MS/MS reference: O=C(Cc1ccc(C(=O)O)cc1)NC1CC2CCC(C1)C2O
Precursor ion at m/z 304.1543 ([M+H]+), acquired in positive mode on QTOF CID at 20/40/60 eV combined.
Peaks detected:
77.0385 / 0.20
79.0542 / 0.69
91.0542 / 0.34
107.0494 / 0.22
107.0857 / 0.32
135.0445 / 0.48
180.0663 / 1.00
304.1548 / 0.79
Collision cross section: 176.0
